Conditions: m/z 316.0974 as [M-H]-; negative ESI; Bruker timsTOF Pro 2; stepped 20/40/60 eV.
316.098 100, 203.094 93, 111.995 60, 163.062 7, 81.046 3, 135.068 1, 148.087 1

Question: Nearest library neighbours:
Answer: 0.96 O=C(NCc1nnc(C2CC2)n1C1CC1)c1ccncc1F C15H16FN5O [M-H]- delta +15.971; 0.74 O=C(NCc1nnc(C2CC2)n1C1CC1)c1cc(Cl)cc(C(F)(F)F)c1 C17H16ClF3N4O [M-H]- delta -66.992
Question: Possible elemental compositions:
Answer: C15H16ClN5O (+1.1 ppm), C10H24NO6PS (-4.8 ppm), C16H11N7O (+6.8 ppm), C18H12FN5 (-9.5 ppm), C15H21ClFNOS (+9.6 ppm); 56 CHNOPSFCl formulas within 10 ppm
Question: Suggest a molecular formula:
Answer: C15H16ClN5O
Question: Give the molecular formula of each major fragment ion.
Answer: 203.094 C10H11N4O-, 163.062 C7H7N4O-, 111.995 C5H3ClN-
Question: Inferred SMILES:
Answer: O=C(NCc1nnc(C2CC2)n1C1CC1)c1ccncc1Cl
